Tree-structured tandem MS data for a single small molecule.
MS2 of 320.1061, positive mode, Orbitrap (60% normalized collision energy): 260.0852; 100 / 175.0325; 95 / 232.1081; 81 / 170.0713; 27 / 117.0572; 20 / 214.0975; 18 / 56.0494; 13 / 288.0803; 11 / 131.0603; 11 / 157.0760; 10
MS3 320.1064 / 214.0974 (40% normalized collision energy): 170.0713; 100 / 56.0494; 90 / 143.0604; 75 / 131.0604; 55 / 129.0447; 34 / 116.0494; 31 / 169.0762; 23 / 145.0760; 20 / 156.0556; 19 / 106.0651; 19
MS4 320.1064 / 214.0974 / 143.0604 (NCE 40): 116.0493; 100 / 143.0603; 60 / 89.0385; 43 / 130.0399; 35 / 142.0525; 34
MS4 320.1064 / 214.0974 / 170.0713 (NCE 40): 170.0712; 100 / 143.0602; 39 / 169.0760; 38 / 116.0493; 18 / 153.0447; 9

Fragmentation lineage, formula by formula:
C15H18N3O3S+, minus C3H6O2S gives C12H12N3O+, minus C2H4O gives C10H8N3+
Which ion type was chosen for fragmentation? [M+H]+
What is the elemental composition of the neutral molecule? C15H17N3O3S
Suggested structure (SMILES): COC(=O)CSc1nc(N2CCOCC2)c2ccccc2n1
